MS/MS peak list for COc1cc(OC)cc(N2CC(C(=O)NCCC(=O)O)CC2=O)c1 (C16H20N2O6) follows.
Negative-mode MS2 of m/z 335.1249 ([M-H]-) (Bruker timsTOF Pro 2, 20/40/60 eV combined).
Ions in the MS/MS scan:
<peaks>
70.0295 21 C3H4NO-
98.0245 999 C4H4NO2-
110.0244 456 C5H4NO2-
137.0476 54
152.0709 102 C8H10NO2-
170.0460 230 C7H8NO4-
182.0456 599 C8H8NO4-
263.1031 203 C13H15N2O4-
335.1241 467 C16H19N2O6-
</peaks>
Ion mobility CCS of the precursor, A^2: 188.6
